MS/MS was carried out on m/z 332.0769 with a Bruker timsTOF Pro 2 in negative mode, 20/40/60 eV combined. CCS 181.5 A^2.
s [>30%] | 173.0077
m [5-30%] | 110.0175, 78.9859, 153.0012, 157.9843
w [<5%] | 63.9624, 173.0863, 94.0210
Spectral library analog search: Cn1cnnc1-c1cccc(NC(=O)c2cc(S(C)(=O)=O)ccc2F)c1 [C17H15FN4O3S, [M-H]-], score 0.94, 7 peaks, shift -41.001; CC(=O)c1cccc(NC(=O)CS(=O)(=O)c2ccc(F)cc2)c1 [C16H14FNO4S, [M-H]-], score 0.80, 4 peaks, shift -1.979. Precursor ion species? [M-H]-. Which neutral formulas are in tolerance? C11H15F4NO6 (+1.9 ppm), C17H16FNO3S (+2.1 ppm), C15H18F3NS2 (+2.7 ppm), C10H20ClNO9 (+4.6 ppm); 75 CHNOPSFCl formulas within 10 ppm. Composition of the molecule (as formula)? C17H16FNO3S. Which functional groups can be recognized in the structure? amide; sulfone; benzene ring; aryl fluoride. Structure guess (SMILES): c1c(S(C)(=O)=O)ccc(F)c1C(=O)NCC1Cc2ccccc21.
